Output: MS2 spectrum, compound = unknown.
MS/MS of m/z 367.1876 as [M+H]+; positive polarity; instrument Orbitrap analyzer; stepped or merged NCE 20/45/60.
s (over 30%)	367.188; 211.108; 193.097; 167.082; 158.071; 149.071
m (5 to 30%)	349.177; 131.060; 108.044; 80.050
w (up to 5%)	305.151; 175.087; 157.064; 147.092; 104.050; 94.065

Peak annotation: 167.082 C8H11N2O2+; 158.071 C9H8N3+; 149.071 C8H9N2O+
Precursor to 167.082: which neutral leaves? C11H12N4
Which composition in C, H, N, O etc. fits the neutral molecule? C19H22N6O2
Q: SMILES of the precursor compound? CC1Cc2c(C(=O)NCc3cccnc3-n3ccnc3)nn(C)c2C(C)O1
